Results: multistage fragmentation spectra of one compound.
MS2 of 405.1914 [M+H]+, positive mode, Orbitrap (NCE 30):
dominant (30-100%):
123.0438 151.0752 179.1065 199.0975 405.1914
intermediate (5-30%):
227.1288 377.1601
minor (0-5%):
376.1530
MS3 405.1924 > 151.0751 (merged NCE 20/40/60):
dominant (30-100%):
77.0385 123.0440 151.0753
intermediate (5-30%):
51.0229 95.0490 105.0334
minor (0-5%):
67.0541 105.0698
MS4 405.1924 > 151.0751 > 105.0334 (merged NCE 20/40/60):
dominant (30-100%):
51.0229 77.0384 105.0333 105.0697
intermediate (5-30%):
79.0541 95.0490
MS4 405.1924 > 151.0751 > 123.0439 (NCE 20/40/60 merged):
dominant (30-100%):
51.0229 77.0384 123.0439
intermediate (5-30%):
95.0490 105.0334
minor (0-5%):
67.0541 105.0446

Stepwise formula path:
C23H25N4O3+ -(C14H14N4O)-> C9H11O2+ -(C2H6O)-> C7H5O+
C23H25N4O3+ -(C14H14N4O)-> C9H11O2+ -(C2H4)-> C7H7O2+
- Neutral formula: C23H24N4O3
- Name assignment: 5-[(3,4-DIETHOXYPHENYL)METHYL]-3-[3-(1-METHYL-1H-PYRAZOL-5-YL)PHENYL]-1,2,4-OXADIAZOLE
- Proposed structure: CCOc1ccc(Cc2nc(-c3cccc(-c4ccnn4C)c3)no2)cc1OCC
